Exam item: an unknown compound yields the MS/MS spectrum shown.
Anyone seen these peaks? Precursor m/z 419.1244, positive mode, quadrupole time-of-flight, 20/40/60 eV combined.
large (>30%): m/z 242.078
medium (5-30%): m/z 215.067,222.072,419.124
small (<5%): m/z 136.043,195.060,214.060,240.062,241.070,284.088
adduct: [M+H]+
formula: C21H20F2N2O3S
smiles: O=C(CCc1c(-c2ccc(F)cc2)[nH]c2ccc(F)cc12)NC1CCS(=O)(=O)C1
